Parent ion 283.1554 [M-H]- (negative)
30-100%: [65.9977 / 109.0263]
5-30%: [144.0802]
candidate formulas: C9H17FN10 (+1.8 ppm), C16H20N4O (-3.6 ppm), C8H22ClFN8 (-4.7 ppm), C16H25FOS (+5.8 ppm), C13H21FN4O2 (-7.7 ppm); 17 CHNOPSFCl formulas within 10 ppm
formula: C16H20N4O
smiles: CCc1ccc(CN(C(=O)c2n[nH]nc2C)C2CC2)cc1
instrument: Bruker timsTOF Pro 2
collision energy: 60 eV
ccs: 176.4
